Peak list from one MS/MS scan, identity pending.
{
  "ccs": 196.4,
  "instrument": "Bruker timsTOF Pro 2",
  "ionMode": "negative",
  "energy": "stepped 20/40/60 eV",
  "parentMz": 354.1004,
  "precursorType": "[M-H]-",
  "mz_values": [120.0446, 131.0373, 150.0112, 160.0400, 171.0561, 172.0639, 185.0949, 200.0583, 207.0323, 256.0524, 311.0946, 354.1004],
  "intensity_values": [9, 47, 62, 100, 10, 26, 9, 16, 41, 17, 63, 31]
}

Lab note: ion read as [M-H]-, so M = 354.1004 + 1.0073 = 355.1077 Da.
How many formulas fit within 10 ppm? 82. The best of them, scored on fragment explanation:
C17H14FN5O3 -1.1 ppm, 100%
C20H13N5O2 +2.1 ppm, 100%
C18H18N3O3P -2.5 ppm, 100%
C19H18ClN3O2 -3.0 ppm, 100%
The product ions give C19H18ClN3O2 and C20H13N5O2 the same support; formula: C19H18ClN3O2 (-3.0 ppm, RDBE 12).
Explained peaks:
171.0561 C10H7N2O-, loss of C9H10ClNO
150.0112 C8H5ClN-, loss of C11H12N2O2
Our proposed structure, Cc1noc(-c2ccccc2)c1NC(=O)N(C)Cc1cccc(Cl)c1, matches the formula C19H18ClN3O2.
